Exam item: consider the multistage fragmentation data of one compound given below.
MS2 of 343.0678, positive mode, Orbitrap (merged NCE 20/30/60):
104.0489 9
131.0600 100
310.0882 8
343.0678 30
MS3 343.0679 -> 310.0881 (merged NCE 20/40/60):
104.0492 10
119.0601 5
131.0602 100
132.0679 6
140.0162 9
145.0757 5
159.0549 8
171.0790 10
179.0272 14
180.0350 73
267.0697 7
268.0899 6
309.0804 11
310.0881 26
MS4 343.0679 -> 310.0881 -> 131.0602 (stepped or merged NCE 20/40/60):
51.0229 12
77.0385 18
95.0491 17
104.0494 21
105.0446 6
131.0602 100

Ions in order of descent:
C16H15N4OS2+ -(HS)-> C16H14N4OS+ -(C8H7N2OS)-> C8H7N2+
Which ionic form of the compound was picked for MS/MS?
[M+H]+
Top-ranked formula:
C16H14N4OS2
Output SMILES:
Cc1cc2c(=O)n(C)c(SCc3nc4ccccc4[nH]3)nc2s1
